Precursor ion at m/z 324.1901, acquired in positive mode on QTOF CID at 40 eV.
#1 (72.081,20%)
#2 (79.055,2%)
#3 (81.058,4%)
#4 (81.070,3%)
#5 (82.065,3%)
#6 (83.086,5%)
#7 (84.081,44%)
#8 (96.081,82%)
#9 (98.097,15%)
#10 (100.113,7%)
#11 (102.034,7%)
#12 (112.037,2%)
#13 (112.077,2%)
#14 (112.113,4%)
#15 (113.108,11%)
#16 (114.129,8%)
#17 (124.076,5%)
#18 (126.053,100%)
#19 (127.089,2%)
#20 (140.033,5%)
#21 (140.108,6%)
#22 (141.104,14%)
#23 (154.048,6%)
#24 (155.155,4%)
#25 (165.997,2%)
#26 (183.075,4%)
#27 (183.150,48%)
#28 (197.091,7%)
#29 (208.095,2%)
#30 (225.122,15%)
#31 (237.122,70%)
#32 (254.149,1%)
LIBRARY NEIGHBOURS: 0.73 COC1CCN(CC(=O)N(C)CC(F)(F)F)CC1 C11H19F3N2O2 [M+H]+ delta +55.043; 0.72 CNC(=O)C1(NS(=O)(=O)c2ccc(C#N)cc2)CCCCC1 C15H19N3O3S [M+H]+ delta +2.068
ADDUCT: [M+H]+
NEUTRAL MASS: 323.1821
CANDIDATE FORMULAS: C16H28ClF2NO (+0.2 ppm), C14H24F3N3O2 (+2.4 ppm), C11H26ClN7O2 (-2.6 ppm), C17H21N7 (-9.3 ppm); 24 CHNOPSFCl formulas within 10 ppm
FORMULA: C14H24F3N3O2
PRECURSOR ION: C14H25F3N3O2+
SMILES: CC(C)N1C(=O)CN(CC(=O)N(C)CC(F)(F)F)CC1(C)C
